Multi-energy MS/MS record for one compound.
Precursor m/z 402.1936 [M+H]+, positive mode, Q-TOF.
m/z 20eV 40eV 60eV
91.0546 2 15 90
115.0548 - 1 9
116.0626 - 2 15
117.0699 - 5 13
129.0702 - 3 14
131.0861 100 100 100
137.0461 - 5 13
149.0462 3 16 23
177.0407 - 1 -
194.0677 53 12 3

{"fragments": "194.0677 C7H8N5O2+; 149.0462 C6H5N4O+; 137.0461 C5H5N4O+; 131.0861 C10H11+; 129.0702 C10H9+; 117.0699 C9H9+; 116.0626 C9H8+; 91.0546 C7H7+", "formula": "C23H23N5O2", "smiles": "O=C(Cn1[nH]cc2c(=O)ncnc1-2)NC(CCCc1ccccc1)c1ccccc1"}
